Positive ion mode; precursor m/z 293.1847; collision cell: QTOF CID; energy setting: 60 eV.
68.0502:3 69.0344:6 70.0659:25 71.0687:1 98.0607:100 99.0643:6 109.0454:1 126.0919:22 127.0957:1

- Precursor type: [M+H]+
- Which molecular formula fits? C14H23F3N2O
- Fragment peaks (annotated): 126.0919 C7H12NO+, 98.0607 C5H8NO+, 70.0659 C4H8N+, 69.0344 C4H5O+
- Neutral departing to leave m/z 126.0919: C7H12F3N
- Suggested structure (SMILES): O=C1CCCN1CCCNC1CCCC(C(F)(F)F)C1
